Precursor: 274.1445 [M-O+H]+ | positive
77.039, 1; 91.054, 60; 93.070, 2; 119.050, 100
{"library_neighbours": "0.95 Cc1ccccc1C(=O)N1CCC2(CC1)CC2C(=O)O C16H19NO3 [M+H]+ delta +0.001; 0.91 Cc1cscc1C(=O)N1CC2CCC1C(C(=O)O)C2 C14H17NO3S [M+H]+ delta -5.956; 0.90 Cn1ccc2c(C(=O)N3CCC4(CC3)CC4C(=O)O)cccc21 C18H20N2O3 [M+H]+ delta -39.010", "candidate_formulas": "C16H19NO4 (+2.5 ppm), C17H20FNS (+7.2 ppm), C16H20ClN3 (-8.4 ppm), C7H18F3N7S (+8.6 ppm); 22 CHNOPSFCl formulas within 10 ppm", "formula": "C16H19NO4", "smiles": "OC(=O)C1CCN(C(=O)C2CC2c2cccc(OC)c2)C1", "instrument": "Bruker timsTOF Pro 2", "collision_energy": "40 eV", "ccs": "163.4"}
